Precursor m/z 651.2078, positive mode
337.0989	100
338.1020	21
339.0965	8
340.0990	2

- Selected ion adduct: [2M+Na]+
- Chemical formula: C17H18N2O2S
- Precursor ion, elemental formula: C34H36N4NaO4S2+
- MS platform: Bruker timsTOF Pro 2
- Collision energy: 40 eV
- Collision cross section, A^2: 246.0
